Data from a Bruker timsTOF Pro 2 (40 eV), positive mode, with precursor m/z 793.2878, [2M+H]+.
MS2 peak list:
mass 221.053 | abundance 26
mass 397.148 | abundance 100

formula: C21H18F2N4O2
